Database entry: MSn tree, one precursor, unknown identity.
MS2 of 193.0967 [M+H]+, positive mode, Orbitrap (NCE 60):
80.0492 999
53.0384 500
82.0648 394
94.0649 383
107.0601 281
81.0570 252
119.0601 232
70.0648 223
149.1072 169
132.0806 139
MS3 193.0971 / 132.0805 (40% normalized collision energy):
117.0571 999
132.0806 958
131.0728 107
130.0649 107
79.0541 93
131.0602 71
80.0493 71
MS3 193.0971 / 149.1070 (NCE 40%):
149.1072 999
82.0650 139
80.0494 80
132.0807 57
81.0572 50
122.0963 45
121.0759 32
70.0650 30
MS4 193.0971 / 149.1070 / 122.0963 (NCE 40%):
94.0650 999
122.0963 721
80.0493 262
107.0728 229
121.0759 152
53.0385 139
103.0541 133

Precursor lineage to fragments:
C10H13N2O2+, minus CH3NO2 gives C9H10N+
C10H13N2O2+, minus CO2 gives C9H13N2+, minus CHN gives C8H12N+
What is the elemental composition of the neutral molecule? C10H12N2O2. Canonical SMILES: O=C(O)c1ccncc1N1CCCC1.
